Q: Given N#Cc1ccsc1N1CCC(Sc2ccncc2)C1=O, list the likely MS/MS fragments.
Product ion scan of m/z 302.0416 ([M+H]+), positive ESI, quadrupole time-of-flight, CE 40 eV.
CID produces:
[112.0220,100|111.0145,91|135.0017,10|163.0335,9|302.0429,7|67.0430,5|78.0348,5|79.0425,4|191.0286,4|136.0224,4|137.0175,3|80.0498,3|192.0361,2|130.0536,2]
